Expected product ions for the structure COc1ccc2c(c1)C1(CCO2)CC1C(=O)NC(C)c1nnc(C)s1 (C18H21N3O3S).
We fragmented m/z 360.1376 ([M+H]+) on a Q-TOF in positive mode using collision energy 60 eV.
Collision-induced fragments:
| m/z | rel. int. |
|---|---|
| 91.054 | 327 |
| 101.017 | 999 |
| 115.055 | 208 |
| 128.062 | 451 |
| 129.069 | 323 |
| 131.049 | 316 |
| 144.057 | 220 |
| 146.072 | 277 |
| 148.051 | 205 |
| 161.060 | 479 |
| 173.060 | 231 |
| 174.067 | 472 |
Ion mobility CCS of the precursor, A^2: 174.3
